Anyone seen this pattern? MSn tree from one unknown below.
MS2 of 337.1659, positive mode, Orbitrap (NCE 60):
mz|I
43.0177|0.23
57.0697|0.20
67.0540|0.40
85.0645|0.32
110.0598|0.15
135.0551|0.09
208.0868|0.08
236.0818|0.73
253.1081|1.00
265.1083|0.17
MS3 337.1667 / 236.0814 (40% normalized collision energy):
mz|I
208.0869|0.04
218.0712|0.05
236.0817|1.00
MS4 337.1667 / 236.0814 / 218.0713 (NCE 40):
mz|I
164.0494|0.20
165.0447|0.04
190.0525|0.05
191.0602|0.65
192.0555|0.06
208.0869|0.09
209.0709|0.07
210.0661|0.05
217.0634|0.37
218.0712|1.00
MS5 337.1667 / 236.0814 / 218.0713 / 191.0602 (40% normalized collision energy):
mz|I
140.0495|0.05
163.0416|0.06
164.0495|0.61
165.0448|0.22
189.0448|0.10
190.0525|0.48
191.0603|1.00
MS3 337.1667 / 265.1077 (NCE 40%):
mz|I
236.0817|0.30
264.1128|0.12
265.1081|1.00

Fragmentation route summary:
C19H21N4O2+, minus C5H11NO gives C14H10N3O+, minus H2O gives C14H8N3+, minus CHN gives C13H7N2+
C19H21N4O2+, minus C4H8O gives C15H13N4O+
- Which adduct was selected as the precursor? [M+H]+
- Write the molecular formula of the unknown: C19H20N4O2
- Structure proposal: Oc1cccc(Nc2nc(NCC3CCCO3)c3ccccc3n2)c1
- Name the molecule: GNF-Pf-2034
